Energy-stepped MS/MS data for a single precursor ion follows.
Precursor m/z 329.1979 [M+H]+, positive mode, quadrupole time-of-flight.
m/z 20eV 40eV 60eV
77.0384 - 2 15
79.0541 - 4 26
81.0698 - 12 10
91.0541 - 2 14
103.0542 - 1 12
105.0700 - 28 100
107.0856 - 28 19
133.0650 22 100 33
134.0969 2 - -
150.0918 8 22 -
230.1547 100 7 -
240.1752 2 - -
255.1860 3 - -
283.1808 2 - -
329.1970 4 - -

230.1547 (C15H20NO+) is most intense at low collision energy but is overtaken by 105.0700 (C8H9+) at high collision energy.
1. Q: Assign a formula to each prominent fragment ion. 230.1547 C15H20NO+, 150.0918 C9H12NO+, 133.0650 C9H9O+, 107.0856 C8H11+, 105.0700 C8H9+, 103.0542 C8H7+, 91.0541 C7H7+, 81.0698 C6H9+
2. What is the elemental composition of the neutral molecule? C18H24N4O2
3. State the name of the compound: N-[(1S,2R)-2-[4-(hydroxymethyl)-1H-1,2,3-triazol-1-yl]cyclohexyl]-2,3-dimethylbenzamide
4. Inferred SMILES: Cc1cccc(C(=O)NC2CCCCC2n2cc(CO)nn2)c1C
